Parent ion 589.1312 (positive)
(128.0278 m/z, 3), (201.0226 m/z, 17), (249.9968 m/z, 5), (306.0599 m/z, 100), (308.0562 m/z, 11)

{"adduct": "[2M+Na]+", "formula": "C13H17NO2S2", "fragments": "306.0599 C13H17NNaO2S2+; 249.9968 C9H9NNaO2S2+; 128.0278 C4H9NaOS+", "rdbe": "6", "smiles": "CCCCS(=O)Cc1nc(-c2ccsc2)oc1C", "instrument": "Bruker timsTOF Pro 2", "collision_energy": "stepped 20/40/60 eV", "ccs": "230.6"}
